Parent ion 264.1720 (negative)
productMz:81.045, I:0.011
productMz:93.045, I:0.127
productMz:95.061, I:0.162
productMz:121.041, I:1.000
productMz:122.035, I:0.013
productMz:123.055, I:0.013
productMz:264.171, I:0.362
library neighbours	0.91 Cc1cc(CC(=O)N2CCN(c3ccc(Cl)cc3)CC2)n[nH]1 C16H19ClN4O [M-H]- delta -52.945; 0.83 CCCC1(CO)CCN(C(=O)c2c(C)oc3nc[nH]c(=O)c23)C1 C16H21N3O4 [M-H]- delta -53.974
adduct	[M-H]-
neutral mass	265.1790
formula	C14H23N3O2
fragments	121.041 C6H5N2O-; 95.061 C5H7N2-; 93.045 C5H5N2-
smiles	Cc1cc(CC(=O)N2CCC(CO)(C(C)C)C2)n[nH]1
name	1-[3-(hydroxymethyl)-3-(propan-2-yl)pyrrolidin-1-yl]-2-(5-methyl-1H-pyrazol-3-yl)ethan-1-one
instrument	Bruker timsTOF Pro 2
collision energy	stepped 20/40/60 eV
ccs	163.8
